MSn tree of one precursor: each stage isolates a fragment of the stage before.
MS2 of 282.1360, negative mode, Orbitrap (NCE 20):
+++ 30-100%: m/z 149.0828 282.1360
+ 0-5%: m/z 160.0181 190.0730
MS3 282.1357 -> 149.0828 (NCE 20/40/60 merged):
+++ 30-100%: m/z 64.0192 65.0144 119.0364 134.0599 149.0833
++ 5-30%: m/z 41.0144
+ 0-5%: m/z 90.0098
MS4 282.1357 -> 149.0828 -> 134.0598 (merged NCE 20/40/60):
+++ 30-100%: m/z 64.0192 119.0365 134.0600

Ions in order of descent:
C15H16N5O- -(C8H7NO)-> C7H9N4- -(CH3)-> C6H6N4-
PRECURSOR_TYPE:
[M-H]-
Empirical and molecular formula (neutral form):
C15H17N5O
Elucidated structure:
CCc1nn(C)c2n[nH]c(NC(=O)c3ccc(C)cc3)c12
